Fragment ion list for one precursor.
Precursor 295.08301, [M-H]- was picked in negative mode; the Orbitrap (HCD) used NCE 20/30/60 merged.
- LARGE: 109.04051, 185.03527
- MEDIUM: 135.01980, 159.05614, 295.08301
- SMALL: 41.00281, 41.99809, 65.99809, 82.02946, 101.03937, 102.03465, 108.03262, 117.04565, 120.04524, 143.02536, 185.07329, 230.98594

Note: [M-H]- assumed; M = 295.08301 + 1.0073 = 296.0903 Da.
Mass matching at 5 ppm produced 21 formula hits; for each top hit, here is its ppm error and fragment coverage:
C9H13N8O2P +1.3 ppm, 99%
C15H12N4O3 -2.2 ppm, 99%
C7H14ClFN8O2 -3.2 ppm, 92%
Parsimony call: C15H12N4O3 (-2.2 ppm, RDBE 12) beats C9H13N8O2P, which covers the fragments equally but needs more heteroatom kinds.
My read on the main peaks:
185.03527 C10H5N2O2-, loss of C5H6N2O
159.05614 C9H7N2O-, loss of C6H4N2O2
135.01980 C6H3N2O2-, loss of C9H8N2O
109.04051 C5H5N2O-, loss of C10H6N2O2
41.99809 CNO-, loss of C14H11N3O2; cyanate
These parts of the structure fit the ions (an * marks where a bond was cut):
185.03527 *C(=O)Cc1n[nH]c(=O)c2ccccc12
159.05614 *Cc1n[nH]c(=O)c2ccccc12
135.01980 *C(=O)Nc1ccc[nH]c1=O
109.04051 *Nc1ccc[nH]c1=O
The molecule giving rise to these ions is O=c1[nH]nc(CC(=O)Nc2ccc[nH]c2=O)c2ccccc12 (C15H12N4O3).
